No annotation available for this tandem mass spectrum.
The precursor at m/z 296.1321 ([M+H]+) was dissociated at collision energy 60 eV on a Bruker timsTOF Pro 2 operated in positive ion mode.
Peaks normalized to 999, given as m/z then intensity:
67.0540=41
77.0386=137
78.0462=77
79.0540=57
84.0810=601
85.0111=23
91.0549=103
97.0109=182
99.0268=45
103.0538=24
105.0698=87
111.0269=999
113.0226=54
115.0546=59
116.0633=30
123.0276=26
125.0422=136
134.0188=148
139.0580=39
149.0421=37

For [M+H]+ the neutral molecule weighs 296.1321 - 1.0073 = 295.1248.
Q: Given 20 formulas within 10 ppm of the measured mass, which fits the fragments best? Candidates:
C15H21NO3S +2.1 ppm, 100%
C10H16F3N5O2 -2.7 ppm, 96%
C11H20F2N3O2P -4.4 ppm, 96%
C13H18FN5S -6.3 ppm, 98%
C8H18FN7O2S +7.3 ppm, 99%
We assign C15H21NO3S, which fits the MS/MS peaks best (+2.1 ppm; RDBE = 6).
Peak-by-peak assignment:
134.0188 C8H6S+, loss of C7H16NO3
125.0422 C7H9S+, loss of C8H13NO3
111.0269 C6H7S+, loss of C9H15NO3
97.0109 C5H5S+, loss of C10H17NO3
84.0810 C5H10N+, loss of C10H12O3S; tetrahydropyridinium (piperidine type)
78.0462 C6H6+, loss of C9H16NO3S
77.0386 C6H5+, loss of C9H17NO3S
The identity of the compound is C1CCCN(C(=O)CCCc2ccc(C)s2)C1C(=O)O, formula C15H21NO3S.
